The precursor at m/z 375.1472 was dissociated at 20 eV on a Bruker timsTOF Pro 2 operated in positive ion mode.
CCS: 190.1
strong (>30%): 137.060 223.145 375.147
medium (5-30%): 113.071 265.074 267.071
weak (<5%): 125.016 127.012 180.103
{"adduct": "[M+H]+", "fragments": "265.074 C13H14ClN2O2+; 223.145 C12H19N2O2+; 137.060 C8H9O2+; 125.016 C7H6Cl+; 113.071 C5H9N2O+", "formula": "C20H23ClN2O3", "smiles": "c1ccc(Cl)c(CC(=O)N2CCN(C(=O)c3cc(C)c(CC)o3)CC2)c1"}
